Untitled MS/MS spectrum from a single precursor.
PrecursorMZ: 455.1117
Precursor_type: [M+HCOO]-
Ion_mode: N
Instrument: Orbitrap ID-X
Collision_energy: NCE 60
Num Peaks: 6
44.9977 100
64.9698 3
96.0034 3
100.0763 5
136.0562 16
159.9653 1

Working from [M+HCOO]-: M = 455.1117 - 44.9982 = 410.1135 Da.
Elemental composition C19H23FN2O3S2 (+0.2 ppm, RDBE 9), picked from 112 formulas within 5 ppm.
Explained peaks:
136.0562 C8H7FN-, loss of C12H17NO5S2
100.0763 C5H10NO-, loss of C15H14FNO4S2
64.9698 HO2S-, loss of C20H23FN2O3S
Bond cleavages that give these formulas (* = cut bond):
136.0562 *N1CCc2cc(F)ccc21
100.0763 *NC(=O)C(C)(C)C
Structure: CC(C)(C)C(=O)NCCc1ccc(S(=O)(=O)N2CCc3cc(F)ccc32)s1 (C19H23FN2O3S2).
